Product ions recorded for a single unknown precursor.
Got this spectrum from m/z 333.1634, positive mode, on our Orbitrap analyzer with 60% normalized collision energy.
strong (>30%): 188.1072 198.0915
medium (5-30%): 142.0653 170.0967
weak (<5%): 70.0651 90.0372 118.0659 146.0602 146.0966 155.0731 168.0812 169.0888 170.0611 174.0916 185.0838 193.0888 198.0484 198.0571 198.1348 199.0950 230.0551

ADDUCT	[M+H]+
FORMULA	C18H24N2O2S
RDBE	8
GROUPS	amide; alcohol; thioether; benzene ring; indole
SMILES	CSCCC(CO)NC(=O)c1ccc2[nH]c3c(c2c1)CCCC3
NAME	EiM08-40300
